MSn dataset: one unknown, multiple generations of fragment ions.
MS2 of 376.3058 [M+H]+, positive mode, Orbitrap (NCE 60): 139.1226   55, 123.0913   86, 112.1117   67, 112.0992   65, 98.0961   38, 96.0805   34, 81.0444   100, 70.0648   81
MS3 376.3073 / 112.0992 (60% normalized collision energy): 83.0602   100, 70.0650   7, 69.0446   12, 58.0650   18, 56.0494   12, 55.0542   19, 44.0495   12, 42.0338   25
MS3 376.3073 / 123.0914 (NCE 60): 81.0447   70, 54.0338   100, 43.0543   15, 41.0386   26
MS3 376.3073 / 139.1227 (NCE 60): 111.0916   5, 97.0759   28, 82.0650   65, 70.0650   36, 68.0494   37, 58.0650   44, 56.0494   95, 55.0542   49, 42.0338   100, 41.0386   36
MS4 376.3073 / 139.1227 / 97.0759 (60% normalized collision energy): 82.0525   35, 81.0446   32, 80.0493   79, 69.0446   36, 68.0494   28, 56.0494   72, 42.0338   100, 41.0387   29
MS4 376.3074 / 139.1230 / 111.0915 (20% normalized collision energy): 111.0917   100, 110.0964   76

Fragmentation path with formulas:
C21H38N5O+, minus C15H26N3O gives C6H12N2+
C21H38N5O+, minus C14H27N3O gives C7H11N2+
C21H38N5O+, minus C13H23N3O gives C8H15N2+, minus C3H6 gives C5H9N2+
C21H38N5O+, minus C13H23N3O gives C8H15N2+, minus C2H4 gives C6H11N2+
Formula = C21H37N5O
Smiles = c1cn(C(C)C)c(CN2CCCN(C(C)C(=O)N3CCCCCC3)CC2)n1
